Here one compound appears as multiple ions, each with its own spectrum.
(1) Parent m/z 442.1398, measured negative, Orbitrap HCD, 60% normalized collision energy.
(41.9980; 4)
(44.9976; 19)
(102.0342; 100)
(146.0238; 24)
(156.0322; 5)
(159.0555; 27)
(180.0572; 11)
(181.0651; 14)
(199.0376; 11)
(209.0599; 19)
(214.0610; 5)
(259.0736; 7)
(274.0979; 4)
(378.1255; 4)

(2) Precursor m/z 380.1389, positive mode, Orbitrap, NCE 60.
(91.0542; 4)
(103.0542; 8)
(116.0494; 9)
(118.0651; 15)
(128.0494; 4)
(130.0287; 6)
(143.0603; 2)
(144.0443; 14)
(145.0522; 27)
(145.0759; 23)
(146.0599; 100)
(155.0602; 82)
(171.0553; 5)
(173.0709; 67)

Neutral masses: 397.1416 from 442.1398 as [M+HCOO]-; 397.1422 from 380.1389 as [M+H-H2O]+.
{"formula": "C24H19N3O3", "fragments": "from the [M+HCOO]- precursor, 209.0599 C14H9O2-; 181.0651 C13H9O-; 159.0555 C9H7N2O-; 146.0238 C8H4NO2-; 102.0342 C7H4N-", "smiles": "c1ccc(C(=O)NCc2nn(C)c(=O)c3ccccc23)c(C(=O)c2ccccc2)c1"}
